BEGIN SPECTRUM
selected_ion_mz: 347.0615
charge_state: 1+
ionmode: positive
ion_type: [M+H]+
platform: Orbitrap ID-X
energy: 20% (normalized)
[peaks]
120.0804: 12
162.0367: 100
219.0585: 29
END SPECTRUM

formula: C17H15ClN2O2S
smiles: O=C(COc1ccccc1Cl)NC(=S)N1CCc2ccccc21
name: 2-(2-chlorophenoxy)-N-(2,3-dihydro-1H-indol-1-ylcarbonothioyl)acetamide
